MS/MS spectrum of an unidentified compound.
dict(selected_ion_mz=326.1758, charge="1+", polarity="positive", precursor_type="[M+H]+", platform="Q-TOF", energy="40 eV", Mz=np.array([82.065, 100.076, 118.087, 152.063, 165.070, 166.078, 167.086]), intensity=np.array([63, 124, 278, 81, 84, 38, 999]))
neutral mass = 325.1678
precursor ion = C20H24NO3+
fragments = 167.086 C13H11+, 165.070 C13H9+, 118.087 C5H12NO2+, 100.076 C5H10NO+, 82.065 C5H8N+
formula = C20H23NO3
rdbe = 10
groups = amide; alcohol; benzene ring; pyrrolidine
smiles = O=C(CC(c1ccccc1)c1ccccc1)N1CC(O)CC1CO
name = 1-[(2S,4R)-4-hydroxy-2-(hydroxymethyl)pyrrolidin-1-yl]-3,3-diphenylpropan-1-one
